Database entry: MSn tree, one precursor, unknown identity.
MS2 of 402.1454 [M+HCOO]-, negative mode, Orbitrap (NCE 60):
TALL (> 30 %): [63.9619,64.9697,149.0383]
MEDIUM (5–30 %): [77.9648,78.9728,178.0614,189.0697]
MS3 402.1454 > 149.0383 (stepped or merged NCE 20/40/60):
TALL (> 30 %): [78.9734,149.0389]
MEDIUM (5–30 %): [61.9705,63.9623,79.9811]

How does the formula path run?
C15H24N5O6S- -(C11H15N3O4)-> C4H9N2O2S-
1. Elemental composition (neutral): C14H23N5O4S
2. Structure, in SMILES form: Cn1c(N2CCC(NS(=O)(=O)N3CCCC3)C2)cc(=O)n(C)c1=O
